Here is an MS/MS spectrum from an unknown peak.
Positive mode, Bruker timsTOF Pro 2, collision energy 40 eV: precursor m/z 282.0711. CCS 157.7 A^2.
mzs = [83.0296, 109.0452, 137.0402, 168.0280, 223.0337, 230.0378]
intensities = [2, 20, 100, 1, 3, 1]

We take [M+H]+, so the intact neutral weighs 282.0711 - 1.0073 = 281.0638 Da.
The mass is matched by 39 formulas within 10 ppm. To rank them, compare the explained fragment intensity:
C12H12FN3O2S +1.4 ppm, 100%
C10H14F2NO4P +3.5 ppm, 100%
C9H10F3N3O4 +5.3 ppm, 100%
The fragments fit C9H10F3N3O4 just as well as C12H12FN3O2S, but the true formula is C12H12FN3O2S (+1.4 ppm, RDBE 8).
The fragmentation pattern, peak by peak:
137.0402 C8H6FO+, loss of C4H7N3OS
109.0452 C7H6F+, loss of C5H7N3O2S; fluorobenzyl
Substructure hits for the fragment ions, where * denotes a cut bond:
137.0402 *C(=O)c1cc(C)ccc1F
109.0452 *c1cc(C)ccc1F
Verdict: COCc1nsc(NC(=O)c2cc(C)ccc2F)n1 (formula C12H12FN3O2S).
